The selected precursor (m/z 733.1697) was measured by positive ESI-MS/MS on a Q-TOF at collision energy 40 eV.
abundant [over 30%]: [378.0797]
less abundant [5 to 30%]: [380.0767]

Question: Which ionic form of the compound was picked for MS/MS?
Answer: [2M+Na]+
Question: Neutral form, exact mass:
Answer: 355.0899
Question: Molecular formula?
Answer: C16H16ClF2N3O2
